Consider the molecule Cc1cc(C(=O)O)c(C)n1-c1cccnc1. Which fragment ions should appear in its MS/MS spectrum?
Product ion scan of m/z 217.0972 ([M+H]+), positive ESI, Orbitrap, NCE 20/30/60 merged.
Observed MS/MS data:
217.0970, 100
173.1073, 86
157.0760, 36
158.0837, 12
117.0573, 11
130.0651, 9
171.0917, 8
132.0806, 7
199.0864, 6
80.0494, 5
156.0681, 5
131.0729, 3
144.0808, 3
201.0660, 3
79.0416, 2
94.0651, 2
155.0603, 2
